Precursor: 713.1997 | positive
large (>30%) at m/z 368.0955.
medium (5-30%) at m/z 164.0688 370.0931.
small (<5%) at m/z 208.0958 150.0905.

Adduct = [2M+Na]+
Formula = C15H20FNO5S
Fragments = 164.0688 C7H11NNaO2+
Smiles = COCC1(C(=O)OC)CCCCN1S(=O)(=O)c1cccc(F)c1
Instrument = Bruker timsTOF Pro 2
Collision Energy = 60 eV
Ccs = 249.1
